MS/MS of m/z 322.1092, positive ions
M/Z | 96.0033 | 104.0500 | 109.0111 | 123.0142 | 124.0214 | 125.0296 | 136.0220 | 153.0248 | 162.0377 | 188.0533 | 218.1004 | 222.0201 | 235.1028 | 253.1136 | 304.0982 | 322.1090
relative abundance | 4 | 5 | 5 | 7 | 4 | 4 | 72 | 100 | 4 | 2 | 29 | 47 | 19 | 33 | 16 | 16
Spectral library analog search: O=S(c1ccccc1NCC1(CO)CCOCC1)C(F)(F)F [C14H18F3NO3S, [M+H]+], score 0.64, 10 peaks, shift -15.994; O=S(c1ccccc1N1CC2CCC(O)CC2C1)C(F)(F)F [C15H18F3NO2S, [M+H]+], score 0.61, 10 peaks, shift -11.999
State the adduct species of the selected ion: [M+H]+
Monoisotopic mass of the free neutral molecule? 321.1010
Possible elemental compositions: C8H18ClF2N5O4 (+1.2 ppm), C14H18F3NO2S (+2.8 ppm), C11H19N3O6S (+7.7 ppm), C13H20FNO5S (-8.4 ppm); 55 CHNOPSFCl formulas within 10 ppm
Which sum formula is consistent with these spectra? C14H18F3NO2S
RDB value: 5
Enter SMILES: CCC1(O)CCN(c2ccccc2S(=O)C(F)(F)F)CC1
What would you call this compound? 4-ethyl-1-(2-trifluoromethanesulfinylphenyl)piperidin-4-ol
Instrument: Bruker timsTOF Pro 2
Which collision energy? stepped 20/40/60 eV
CCS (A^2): 160.8
